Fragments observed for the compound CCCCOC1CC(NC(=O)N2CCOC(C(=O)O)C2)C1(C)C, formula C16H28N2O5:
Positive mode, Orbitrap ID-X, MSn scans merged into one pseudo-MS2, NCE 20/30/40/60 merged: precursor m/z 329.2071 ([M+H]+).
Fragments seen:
s (30-100%):
86.0599, 132.0654, 130.0497, 81.0697, 98.0962
m (5-30%):
329.2071, 56.0494, 58.0650, 255.1339, 124.0755, 79.0541, 228.1022
w (0-5%):
45.0335, 176.0553, 172.0394, 84.0442
